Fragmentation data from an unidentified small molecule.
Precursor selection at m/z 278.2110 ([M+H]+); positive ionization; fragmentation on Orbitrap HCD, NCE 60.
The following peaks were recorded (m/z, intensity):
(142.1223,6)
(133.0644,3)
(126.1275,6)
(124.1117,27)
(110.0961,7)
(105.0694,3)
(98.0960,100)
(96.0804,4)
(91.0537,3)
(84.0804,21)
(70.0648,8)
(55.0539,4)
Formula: C17H27NO2
Smiles: CCCc1ccc(OCC(O)CN2CCCCC2)cc1
